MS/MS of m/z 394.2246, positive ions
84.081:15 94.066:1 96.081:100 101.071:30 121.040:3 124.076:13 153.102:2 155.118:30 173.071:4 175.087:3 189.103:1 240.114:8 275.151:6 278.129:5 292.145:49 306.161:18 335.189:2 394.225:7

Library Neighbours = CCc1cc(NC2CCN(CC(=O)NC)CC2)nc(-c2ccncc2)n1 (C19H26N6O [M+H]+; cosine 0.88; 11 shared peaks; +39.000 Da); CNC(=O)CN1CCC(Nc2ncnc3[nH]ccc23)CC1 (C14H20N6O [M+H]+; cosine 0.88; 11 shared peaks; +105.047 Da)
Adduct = [M+H]+
Candidate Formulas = C11H30ClF2N9O2 (-1.5 ppm), C22H27N5O2 (+2.2 ppm), C18H32FNO7 (+2.7 ppm), C16H29F2N5O4 (-3.7 ppm), C17H25F2N9 (-7.1 ppm); 45 CHNOPSFCl formulas within 10 ppm
Formula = C22H27N5O2
Fragments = 306.161 C19H20N3O+; 292.145 C18H18N3O+; 240.114 C14H14N3O+; 155.118 C8H15N2O+; 124.076 C7H10NO+; 101.071 C4H9N2O+; 96.081 C6H10N+; 84.081 C5H10N+
Smiles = c12ccccc1CCN2C(=O)c1ccc(NC2CCN(CC(=O)NC)CC2)nc1
Instrument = Bruker timsTOF Pro 2
Collision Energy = 40 eV
Ccs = 200.1
